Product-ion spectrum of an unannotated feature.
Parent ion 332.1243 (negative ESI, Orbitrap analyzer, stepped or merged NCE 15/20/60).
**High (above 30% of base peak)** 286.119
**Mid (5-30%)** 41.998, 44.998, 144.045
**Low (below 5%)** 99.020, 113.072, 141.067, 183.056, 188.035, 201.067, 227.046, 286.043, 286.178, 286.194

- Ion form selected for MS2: [M+HCOO]-
- State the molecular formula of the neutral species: C15H17N3O3
- Please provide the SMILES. CC(C)NC(=O)CNC(=O)c1ccnc(-c2ccco2)c1
